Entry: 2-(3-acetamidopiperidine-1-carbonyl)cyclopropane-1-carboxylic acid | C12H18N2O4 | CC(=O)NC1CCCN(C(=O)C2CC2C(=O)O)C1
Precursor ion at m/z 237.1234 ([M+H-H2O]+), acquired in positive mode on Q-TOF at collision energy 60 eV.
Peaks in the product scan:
Big peaks: 84.081 | Mid-size peaks: 82.066, 95.014, 124.040 | Small peaks: 67.043, 77.040, 84.046, 93.057, 126.091
